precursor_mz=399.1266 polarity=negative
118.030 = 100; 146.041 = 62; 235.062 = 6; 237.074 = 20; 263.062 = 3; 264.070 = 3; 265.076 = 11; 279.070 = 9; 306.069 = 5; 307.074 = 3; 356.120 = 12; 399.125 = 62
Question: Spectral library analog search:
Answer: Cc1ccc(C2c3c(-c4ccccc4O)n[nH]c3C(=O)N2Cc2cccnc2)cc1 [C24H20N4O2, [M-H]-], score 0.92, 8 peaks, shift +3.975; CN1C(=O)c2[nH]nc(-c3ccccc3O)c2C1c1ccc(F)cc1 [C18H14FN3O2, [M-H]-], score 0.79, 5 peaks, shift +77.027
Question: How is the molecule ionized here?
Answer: [M-H]-
Question: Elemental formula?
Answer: C23H17FN4O2
Question: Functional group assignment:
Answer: lactam; phenol; benzene ring; pyridine; pyrazole; aryl fluoride
Question: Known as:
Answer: 4-(4-fluorophenyl)-3-(2-hydroxyphenyl)-5-[(pyridin-3-yl)methyl]-1H,4H,5H,6H-pyrrolo[3,4-c]pyrazol-6-one
Question: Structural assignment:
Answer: O=C1c2[nH]nc(-c3ccccc3O)c2C(c2ccc(F)cc2)N1Cc1cccnc1
Question: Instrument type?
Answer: Bruker timsTOF Pro 2
Question: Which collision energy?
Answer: 40 eV
Question: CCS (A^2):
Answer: 194.4
